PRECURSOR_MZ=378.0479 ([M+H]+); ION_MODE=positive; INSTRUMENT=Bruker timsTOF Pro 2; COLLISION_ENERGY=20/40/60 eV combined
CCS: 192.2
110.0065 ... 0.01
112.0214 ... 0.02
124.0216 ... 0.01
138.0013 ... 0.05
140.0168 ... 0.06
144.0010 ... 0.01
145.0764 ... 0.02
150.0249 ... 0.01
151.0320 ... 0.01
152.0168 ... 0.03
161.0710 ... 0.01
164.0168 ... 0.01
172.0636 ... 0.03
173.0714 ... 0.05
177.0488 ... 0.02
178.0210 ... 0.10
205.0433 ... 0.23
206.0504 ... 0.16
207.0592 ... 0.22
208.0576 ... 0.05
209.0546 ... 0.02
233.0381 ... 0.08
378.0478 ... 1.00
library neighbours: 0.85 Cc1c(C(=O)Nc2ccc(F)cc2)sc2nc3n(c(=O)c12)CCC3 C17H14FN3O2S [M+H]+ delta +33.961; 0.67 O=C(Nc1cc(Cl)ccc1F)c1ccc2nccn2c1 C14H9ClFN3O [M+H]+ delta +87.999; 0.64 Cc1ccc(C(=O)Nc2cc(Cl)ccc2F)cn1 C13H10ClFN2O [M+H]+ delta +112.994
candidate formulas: C17H13ClFN3O2S (+1.4 ppm), C10H15F3N3O5PS (-4.2 ppm), C14H9ClFN7O3 (-8.8 ppm), C14H14ClF6NS (-8.9 ppm); 165 CHNOPSFCl formulas within 10 ppm
formula: C17H13ClFN3O2S
smiles: Cc1c(C(=O)Nc2ccc(F)c(Cl)c2)sc2nc3n(c(=O)c12)CCC3
